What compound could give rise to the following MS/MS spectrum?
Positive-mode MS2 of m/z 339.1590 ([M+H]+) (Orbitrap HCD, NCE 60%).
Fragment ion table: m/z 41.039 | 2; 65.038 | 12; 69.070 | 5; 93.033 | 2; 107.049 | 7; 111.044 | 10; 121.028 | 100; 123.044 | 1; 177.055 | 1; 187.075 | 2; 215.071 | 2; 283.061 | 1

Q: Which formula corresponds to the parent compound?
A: C21H22O4
Q: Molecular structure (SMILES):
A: c1(C=CC(=O)c2ccc(OC)cc2)cc(C(C)(C)C=C)c(O)cc1O
